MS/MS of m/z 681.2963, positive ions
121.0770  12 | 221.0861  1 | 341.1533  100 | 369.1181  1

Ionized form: [2M+H]+
Formula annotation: C17H17FN6O
Putative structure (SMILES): Cc1nc(C(=O)NC2CC(C)n3ccnc32)nn1-c1ccc(F)cc1
Which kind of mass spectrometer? Bruker timsTOF Pro 2
Collision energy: 40 eV
CCS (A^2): 243.1
